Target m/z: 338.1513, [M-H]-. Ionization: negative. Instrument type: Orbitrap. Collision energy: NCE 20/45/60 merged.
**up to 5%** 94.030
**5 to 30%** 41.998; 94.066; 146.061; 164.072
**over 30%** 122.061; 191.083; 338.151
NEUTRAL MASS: 339.1583
CANDIDATE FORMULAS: C19H21N3O3 (+0.8 ppm), C13H27Cl2N5O (-2.0 ppm), C16H25ClF3NO (+2.7 ppm), C14H21F4N3O2 (+4.7 ppm), C14H30ClN3S2 (+4.7 ppm); 23 CHNOPSFCl formulas within 5 ppm
FORMULA: C19H21N3O3
DIAGNOSTIC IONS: 41.998 = cyanate
RDBE: 11
SMILES: CCc1cc(C(=O)N2CCN(C(=O)c3ccccc3)CC2)cc(=O)[nH]1
NAME: 4-(4-benzoylpiperazine-1-carbonyl)-6-ethyl-1,2-dihydropyridin-2-one
